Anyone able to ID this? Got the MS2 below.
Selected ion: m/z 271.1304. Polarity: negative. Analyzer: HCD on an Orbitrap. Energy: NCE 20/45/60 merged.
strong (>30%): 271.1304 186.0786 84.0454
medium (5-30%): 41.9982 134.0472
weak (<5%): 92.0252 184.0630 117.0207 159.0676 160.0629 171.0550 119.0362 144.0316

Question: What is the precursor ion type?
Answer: [M-H]-
Question: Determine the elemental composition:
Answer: C13H16N6O
Question: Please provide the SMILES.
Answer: O=C1CCCN1C1CCN(c2ncnc3nc[nH]c23)C1
